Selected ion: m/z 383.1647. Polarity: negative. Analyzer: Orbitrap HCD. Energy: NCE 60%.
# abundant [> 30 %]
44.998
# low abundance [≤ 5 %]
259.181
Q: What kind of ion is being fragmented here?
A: [M+HCOO]-
Q: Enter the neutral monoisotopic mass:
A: 338.1664
Q: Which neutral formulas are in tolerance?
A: C17H26N2O3S (+0.2 ppm), C16H28ClFO4 (+1.4 ppm), C12H27ClN6OS (+2.8 ppm), C10H20F6N6 (+3.4 ppm); 22 CHNOPSFCl formulas within 5 ppm
Q: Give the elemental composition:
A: C17H26N2O3S
Q: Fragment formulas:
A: 259.181 C16H23N2O-
Q: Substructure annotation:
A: amide, sulfonamide, benzene ring, piperidine
Q: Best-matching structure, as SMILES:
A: CCC(NC(=O)C1CCCN(S(C)(=O)=O)C1)c1ccc(C)cc1
Q: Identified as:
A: 1-methanesulfonyl-N-[1-(4-methylphenyl)propyl]piperidine-3-carboxamide
